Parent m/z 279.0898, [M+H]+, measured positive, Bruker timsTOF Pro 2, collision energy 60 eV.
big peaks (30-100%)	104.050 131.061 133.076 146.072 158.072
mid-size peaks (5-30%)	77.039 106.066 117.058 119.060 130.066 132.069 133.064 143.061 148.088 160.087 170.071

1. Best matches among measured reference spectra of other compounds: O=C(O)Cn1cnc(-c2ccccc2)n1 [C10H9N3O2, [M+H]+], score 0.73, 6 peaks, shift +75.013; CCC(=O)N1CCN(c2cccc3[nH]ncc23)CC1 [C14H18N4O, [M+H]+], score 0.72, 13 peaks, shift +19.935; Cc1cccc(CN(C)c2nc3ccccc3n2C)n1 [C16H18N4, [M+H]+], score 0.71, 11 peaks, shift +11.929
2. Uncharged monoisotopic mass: 278.0837
3. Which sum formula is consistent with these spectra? C12H14N4O2S
4. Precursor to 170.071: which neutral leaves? C2H7NO2S
5. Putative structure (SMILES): Cc1ccc(NC(=O)CSCC(N)=O)c2[nH]ncc12
